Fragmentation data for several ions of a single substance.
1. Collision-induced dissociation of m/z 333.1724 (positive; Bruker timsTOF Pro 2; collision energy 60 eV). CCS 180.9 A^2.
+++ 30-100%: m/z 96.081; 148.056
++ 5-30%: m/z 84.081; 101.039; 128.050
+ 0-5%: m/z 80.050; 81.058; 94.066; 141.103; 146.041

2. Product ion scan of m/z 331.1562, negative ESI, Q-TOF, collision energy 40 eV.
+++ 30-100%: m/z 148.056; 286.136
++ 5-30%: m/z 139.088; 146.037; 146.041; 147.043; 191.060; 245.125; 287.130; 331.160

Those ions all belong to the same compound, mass 332.1651 from 333.1724 as [M+H]+; 332.1635 from 331.1562 as [M-H]-.
{"formula": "C17H21FN4O2", "fragments": "from the [M+H]+ precursor, 148.056 C9H7FN+, 146.041 C9H5FN+, 101.039 C8H5+, 96.081 C6H10N+, 84.081 C5H10N+", "smiles": "NC(=O)CN1CCCC(NC(=O)Cc2c[nH]c3cc(F)ccc23)C1", "name": "N-[1-(carbamoylmethyl)piperidin-3-yl]-2-(6-fluoro-1H-indol-3-yl)acetamide"}
